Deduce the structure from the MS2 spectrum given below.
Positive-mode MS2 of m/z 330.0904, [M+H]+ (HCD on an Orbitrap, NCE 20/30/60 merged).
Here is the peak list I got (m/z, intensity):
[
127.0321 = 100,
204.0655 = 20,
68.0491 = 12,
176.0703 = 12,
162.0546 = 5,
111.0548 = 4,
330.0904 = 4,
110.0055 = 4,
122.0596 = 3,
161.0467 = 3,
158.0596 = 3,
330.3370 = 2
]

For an [M+H]+ ion, the uncharged species has mass 330.0904 - 1.0073 = 329.0831 Da.
formula_candidates=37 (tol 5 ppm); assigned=C16H15N3O3S; error=-0.9 ppm; rdbe=11
Here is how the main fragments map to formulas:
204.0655 C11H10NO3+, loss of C5H6N2S
176.0703 C10H10NO2+, loss of C6H6N2OS
162.0546 C9H8NO2+, loss of C7H8N2OS
161.0467 C9H7NO2+, loss of C7H9N2OS
127.0321 C5H7N2S+, loss of C11H9NO3
122.0596 C7H8NO+, loss of C9H8N2O2S
110.0055 C5H4NS+, loss of C11H12N2O3
We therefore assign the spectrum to COc1ccc(N2C(=O)CC(Sc3nccc(C)n3)C2=O)cc1, a compound of formula C16H15N3O3S.
